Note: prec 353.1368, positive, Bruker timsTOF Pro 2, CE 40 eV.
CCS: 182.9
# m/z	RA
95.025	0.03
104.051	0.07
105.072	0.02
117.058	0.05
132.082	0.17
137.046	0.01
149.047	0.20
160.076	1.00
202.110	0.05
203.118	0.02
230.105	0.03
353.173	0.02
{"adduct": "[M+H]+", "neutral_mass": "352.1284", "precursor_ion": "C17H17N6O3+", "formula": "C17H16N6O3", "smiles": "O=C(Cn1ncn2nccc2c1=O)NC1CC(=O)N(c2ccccc2)C1"}
